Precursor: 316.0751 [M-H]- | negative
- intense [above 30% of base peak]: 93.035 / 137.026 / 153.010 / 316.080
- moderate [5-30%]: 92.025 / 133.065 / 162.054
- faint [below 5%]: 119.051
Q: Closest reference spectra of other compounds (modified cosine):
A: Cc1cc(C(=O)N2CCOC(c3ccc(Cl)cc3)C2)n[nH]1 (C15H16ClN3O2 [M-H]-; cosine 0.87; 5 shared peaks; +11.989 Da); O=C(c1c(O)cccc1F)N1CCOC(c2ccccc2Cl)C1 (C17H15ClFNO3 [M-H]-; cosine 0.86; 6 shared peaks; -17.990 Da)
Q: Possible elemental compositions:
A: C17H16ClNO3 (+1.6 ppm), C11H17ClN5O2P (+4.8 ppm), C15H15ClF3NO (+9.3 ppm); 61 CHNOPSFCl formulas within 10 ppm
Q: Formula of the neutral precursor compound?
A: C17H16ClNO3
Q: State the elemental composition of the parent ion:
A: C17H15ClNO3-
Q: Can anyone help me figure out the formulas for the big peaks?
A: 162.054 C9H8NO2-; 153.010 C8H6ClO-; 93.035 C6H5O-
Q: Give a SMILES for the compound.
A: c1ccc(C2CN(C(=O)c3ccccc3O)CCO2)c(Cl)c1
Q: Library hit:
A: 2-[2-(2-chlorophenyl)morpholine-4-carbonyl]phenol
Q: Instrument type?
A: Bruker timsTOF Pro 2
Q: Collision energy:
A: 20/40/60 eV combined
Q: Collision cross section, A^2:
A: 173.4
